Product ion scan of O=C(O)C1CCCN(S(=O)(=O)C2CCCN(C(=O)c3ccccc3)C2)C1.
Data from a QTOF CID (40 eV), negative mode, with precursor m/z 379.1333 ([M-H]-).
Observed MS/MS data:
**BIG PEAKS** 148.043 128.072
**MID-SIZE PEAKS** 335.144 186.092 250.054
**SMALL PEAKS** 64.971 63.963 130.033
Collision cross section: 183.7
